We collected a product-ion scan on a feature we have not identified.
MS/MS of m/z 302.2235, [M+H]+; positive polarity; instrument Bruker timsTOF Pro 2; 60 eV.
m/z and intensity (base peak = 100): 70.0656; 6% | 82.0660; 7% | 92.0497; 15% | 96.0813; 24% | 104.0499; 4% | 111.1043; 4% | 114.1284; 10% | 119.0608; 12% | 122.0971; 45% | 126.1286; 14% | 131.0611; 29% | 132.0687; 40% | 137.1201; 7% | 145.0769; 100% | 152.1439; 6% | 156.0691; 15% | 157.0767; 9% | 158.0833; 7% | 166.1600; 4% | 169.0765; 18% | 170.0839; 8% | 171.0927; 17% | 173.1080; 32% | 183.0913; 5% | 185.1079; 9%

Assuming [M+H]+, what neutral mass results? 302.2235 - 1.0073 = 301.2162 Da.
Formula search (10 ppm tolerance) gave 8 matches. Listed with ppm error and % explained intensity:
C15H28FN3O2 -1.1 ppm, 29%
C18H27N3O +2.7 ppm, 95%
C16H32NO2P -2.8 ppm, 29%
C11H24FN9 +7.8 ppm, 51%
The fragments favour C18H27N3O (+2.7 ppm; RDBE 7).
Fragment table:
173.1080 C11H13N2+, loss of C7H15NO
169.0765 C11H9N2+, loss of C7H19NO
145.0769 C9H9N2+, loss of C9H19NO
132.0687 C8H8N2+, loss of C10H20NO
131.0611 C8H7N2+, loss of C10H21NO
122.0971 C8H12N+, loss of C10H16N2O
96.0813 C6H10N+, loss of C12H18N2O
Proposed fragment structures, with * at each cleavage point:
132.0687 *C(*)c1nc2ccccc2[nH]1
131.0611 *C(*)c1nc2ccccc2[nH]1
96.0813 *CN1CCCC(*)C1
All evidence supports C18H27N3O with the connectivity CCC(O)(CC)CN1CCCC(c2nc3ccccc3[nH]2)C1.
